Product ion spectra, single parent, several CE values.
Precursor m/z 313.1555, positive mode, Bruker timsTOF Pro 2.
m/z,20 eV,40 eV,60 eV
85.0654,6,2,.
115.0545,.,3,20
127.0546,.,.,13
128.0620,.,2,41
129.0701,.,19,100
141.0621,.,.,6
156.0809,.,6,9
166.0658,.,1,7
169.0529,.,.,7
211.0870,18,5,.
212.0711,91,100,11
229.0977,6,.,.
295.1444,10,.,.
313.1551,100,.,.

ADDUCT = [M+H]+
FORMULA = C18H20N2O3
SMILES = Cc1[nH]c(=O)c(C(=O)NCC2CCCO2)cc1-c1ccccc1
